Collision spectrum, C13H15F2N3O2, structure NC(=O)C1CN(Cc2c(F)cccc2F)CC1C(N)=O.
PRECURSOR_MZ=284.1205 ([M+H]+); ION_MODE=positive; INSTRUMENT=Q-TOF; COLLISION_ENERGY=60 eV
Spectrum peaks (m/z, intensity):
Intense: m/z 127.036
Moderate: m/z 101.020	107.030
